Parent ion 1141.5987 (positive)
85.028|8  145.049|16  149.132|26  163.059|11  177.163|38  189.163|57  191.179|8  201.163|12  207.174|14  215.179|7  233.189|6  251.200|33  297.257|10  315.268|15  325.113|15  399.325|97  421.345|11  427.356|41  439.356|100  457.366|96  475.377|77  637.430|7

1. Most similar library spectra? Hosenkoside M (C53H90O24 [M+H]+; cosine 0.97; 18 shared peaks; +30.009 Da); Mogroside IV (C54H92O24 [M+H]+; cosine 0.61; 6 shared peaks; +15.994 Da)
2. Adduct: [M+H]+
3. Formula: C54H92O25
4. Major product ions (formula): 325.113 C12H21O10+, 163.059 C6H11O5+, 145.049 C6H9O4+, 85.028 C4H5O2+
5. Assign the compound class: Lipids and lipid-like molecules > Prenol lipids
6. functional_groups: alcohol, glycoside
7. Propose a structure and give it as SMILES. CC(COC1OC(CO)C(O)C(O)C1O)C1CCC2(CCC3(C)C(CCC4C5(C)CCC(OC6OC(CO)C(O)C(O)C6OC6OC(CO)C(O)C(O)C6O)C(C)(COC6OC(CO)C(O)C(O)C6O)C5CCC43C)C2O)CO1
8. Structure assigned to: Hosenkoside K
9. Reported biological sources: Impatiens balsamina
10. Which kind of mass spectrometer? Orbitrap ID-X
11. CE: 20% (normalized)
